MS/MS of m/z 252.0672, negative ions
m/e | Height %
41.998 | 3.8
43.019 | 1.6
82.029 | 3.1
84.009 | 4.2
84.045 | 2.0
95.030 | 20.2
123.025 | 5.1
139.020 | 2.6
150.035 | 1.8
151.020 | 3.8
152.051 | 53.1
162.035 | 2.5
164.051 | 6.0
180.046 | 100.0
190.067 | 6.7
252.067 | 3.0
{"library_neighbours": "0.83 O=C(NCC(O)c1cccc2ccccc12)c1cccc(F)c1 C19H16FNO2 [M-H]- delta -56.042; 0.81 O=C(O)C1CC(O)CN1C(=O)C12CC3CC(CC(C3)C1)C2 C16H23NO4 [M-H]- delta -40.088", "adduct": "[M-H]-", "formula": "C12H12FNO4", "fragments": "190.067 C11H9FNO-, 180.046 C12H6NO-, 164.051 C9H7FNO-, 152.051 C11H6N-, 95.030 C6H4F-", "smiles": "C1(C(=O)O)CC(O)CN1C(=O)c1ccc(F)cc1", "instrument": "Orbitrap ID-X", "collision_energy": "NCE 30"}
